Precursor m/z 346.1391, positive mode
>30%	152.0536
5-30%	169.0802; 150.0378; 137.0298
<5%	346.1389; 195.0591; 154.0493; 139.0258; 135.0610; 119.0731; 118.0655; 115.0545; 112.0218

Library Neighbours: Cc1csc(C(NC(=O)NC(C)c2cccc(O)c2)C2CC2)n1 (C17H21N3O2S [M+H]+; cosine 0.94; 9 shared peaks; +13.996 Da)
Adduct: [M+H]+
Formula: C18H20FN3OS
Groups: urea; benzene ring; thiazole; aryl fluoride
Name: 1-[cyclopropyl(4-methyl-1,3-thiazol-2-yl)methyl]-3-[1-(2-fluorophenyl)cyclopropyl]urea
Smiles: Cc1csc(C(NC(=O)NC2(c3ccccc3F)CC2)C2CC2)n1
Instrument: Bruker timsTOF Pro 2
Collision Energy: 20/40/60 eV combined
Ccs: 177.0
